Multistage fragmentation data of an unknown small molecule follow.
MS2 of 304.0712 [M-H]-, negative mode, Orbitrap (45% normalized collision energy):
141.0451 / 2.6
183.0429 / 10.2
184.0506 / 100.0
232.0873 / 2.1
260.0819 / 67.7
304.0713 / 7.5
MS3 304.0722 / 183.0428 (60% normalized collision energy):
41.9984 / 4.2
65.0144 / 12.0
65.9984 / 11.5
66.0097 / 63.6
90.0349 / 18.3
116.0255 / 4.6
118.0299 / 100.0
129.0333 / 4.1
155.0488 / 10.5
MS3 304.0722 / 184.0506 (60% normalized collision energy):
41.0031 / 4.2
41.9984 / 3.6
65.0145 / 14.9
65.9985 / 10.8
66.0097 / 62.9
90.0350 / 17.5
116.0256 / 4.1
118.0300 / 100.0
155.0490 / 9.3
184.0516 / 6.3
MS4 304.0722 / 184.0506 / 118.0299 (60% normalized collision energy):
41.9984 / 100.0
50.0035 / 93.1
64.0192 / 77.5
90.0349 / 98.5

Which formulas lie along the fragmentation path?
C17H10N3O3-, minus C7H5O2 gives C10H5N3O-
C17H10N3O3-, minus C7H4O2 gives C10H6N3O-, minus C3H2N2 gives C7H4NO-
Q: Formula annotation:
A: C17H11N3O3
Q: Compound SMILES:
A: O=C(O)c1cccc(Nc2ncnc3c2oc2ccccc23)c1
